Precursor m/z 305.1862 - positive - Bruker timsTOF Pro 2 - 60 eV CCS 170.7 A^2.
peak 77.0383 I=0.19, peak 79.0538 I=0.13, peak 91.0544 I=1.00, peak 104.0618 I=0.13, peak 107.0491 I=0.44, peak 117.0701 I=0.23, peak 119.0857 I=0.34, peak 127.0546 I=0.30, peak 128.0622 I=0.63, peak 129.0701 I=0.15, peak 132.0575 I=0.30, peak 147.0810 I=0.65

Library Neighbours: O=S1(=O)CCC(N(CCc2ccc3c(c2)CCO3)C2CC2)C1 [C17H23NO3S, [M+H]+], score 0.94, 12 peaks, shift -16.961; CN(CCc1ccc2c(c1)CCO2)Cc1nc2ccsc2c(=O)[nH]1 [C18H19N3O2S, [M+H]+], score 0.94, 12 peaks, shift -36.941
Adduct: [M+H]+
Neutral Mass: 304.1787
Candidate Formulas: C17H24N2O3 (+0.8 ppm), C12H25ClN6O (+3.6 ppm), C15H21FN6 (-7.4 ppm), C15H23F3N2O (+8.8 ppm), C13H20N8O (+9.6 ppm); 15 CHNOPSFCl formulas within 10 ppm
Formula: C17H24N2O3
Fragments: 147.0810 C10H11O+; 132.0575 C9H8O+; 128.0622 C10H8+; 127.0546 C10H7+; 119.0857 C9H11+; 117.0701 C9H9+; 107.0491 C7H7O+; 91.0544 C7H7+
Groups: carboxylic acid; secondary amine; tertiary amine; benzene ring; pyrrolidine
Smiles: CC1(NCC(=O)O)CCN(CCc2ccc3c(c2)CCO3)C1
Name: 2-({1-[2-(2,3-dihydro-1-benzofuran-5-yl)ethyl]-3-methylpyrrolidin-3-yl}amino)acetic acid
